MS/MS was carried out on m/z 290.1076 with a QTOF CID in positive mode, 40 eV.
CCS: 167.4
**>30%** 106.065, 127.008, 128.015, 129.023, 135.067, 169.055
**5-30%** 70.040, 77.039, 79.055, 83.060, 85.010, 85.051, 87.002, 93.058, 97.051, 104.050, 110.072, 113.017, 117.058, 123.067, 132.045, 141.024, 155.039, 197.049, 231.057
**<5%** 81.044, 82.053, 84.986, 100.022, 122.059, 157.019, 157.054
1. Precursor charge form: [M+H]+
2. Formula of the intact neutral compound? C13H15N5OS
3. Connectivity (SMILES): C=CCn1c(N)nnc1SCC(=O)Nc1ccccc1
